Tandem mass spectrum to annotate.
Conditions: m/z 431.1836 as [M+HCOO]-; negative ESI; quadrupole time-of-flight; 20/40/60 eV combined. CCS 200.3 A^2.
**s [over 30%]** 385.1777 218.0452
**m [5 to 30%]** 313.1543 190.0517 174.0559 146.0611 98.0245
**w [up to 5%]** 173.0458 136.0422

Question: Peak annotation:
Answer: 385.1777 C21H25N2O5-; 313.1543 C18H21N2O3-; 218.0452 C11H8NO4-; 190.0517 C10H8NO3-; 174.0559 C10H8NO2-; 146.0611 C9H8NO-; 98.0245 C4H4NO2-
Question: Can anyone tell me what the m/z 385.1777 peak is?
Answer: C21H25N2O5-
Question: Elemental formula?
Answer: C21H26N2O5
Question: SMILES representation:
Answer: C(NC(=O)C(C)OC(=O)c1cccc(N2C(=O)CCC2=O)c1)C1CCCCC1
Question: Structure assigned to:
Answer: 1-[(cyclohexylmethyl)carbamoyl]ethyl 3-(2,5-dioxopyrrolidin-1-yl)benzoate
